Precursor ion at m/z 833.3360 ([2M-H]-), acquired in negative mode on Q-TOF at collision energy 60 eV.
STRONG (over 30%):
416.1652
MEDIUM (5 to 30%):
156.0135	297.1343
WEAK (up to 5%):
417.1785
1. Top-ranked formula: C21H27N3O4S
2. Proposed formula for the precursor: C42H53N6O8S2-
3. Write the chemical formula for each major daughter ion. 416.1652 C21H26N3O4S-; 156.0135 C6H6NO2S-
4. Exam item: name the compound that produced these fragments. 3-{[4-(1-hydroxybutan-2-yl)piperazin-1-yl]sulfonyl}-N-phenylbenzamide
5. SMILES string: CCC(CO)N1CCN(S(=O)(=O)c2cccc(C(=O)Nc3ccccc3)c2)CC1
